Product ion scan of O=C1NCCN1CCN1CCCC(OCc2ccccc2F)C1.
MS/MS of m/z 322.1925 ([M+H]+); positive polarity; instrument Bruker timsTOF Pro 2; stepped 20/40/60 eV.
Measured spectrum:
- over 30%: 113.0713, 322.1931
- 5 to 30%: 71.0609, 109.0452, 196.1447
- up to 5%: 70.0658, 114.0917
Collision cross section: 171.0
